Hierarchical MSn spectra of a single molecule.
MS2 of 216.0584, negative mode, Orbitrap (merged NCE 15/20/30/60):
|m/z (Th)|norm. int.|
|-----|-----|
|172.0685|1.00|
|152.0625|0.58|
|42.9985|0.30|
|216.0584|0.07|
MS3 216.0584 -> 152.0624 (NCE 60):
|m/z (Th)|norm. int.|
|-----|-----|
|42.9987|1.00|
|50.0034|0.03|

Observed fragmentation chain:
C8H8F2N3O2- -(CHFO2)-> C7H7FN3-
Ionization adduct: [M-H]-. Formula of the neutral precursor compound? C8H9F2N3O2. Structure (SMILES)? O=C(O)C1CCc2nnc(C(F)F)n2C1. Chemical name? 3-(difluoromethyl)-5H,6H,7H,8H-[1,2,4]triazolo[4,3-a]pyridine-6-carboxylic acid.
